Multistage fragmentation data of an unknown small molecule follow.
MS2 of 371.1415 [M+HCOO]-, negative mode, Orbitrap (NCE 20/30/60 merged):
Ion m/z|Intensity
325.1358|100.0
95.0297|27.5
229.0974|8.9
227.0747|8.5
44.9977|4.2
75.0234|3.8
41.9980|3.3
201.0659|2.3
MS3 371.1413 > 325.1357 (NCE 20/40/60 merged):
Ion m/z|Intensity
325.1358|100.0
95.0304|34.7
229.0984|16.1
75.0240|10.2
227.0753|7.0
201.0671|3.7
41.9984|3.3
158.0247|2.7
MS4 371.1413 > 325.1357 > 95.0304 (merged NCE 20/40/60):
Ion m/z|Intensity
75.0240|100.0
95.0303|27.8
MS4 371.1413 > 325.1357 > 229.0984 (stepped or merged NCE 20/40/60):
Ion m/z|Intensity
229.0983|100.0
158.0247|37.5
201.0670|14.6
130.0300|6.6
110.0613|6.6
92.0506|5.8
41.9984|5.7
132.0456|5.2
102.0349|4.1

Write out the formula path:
C20H20FN2O4- -(CH2O2)-> C19H18FN2O2- -(C13H14N2O2)-> C6H4F-
C20H20FN2O4- -(CH2O2)-> C19H18FN2O2- -(C6H5F)-> C13H13N2O2-
Question: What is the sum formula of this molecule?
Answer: C19H19FN2O2
Question: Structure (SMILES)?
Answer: O=C(Cc1ccc(NC(=O)c2cccc(F)c2)cc1)N1CCCC1
